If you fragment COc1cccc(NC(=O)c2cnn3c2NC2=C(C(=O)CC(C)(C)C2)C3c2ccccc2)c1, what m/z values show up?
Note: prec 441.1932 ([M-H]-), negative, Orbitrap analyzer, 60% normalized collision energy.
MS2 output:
over 30%: 214.098, 289.121, 290.129, 292.145, 333.098, 411.146, 425.161, 441.192
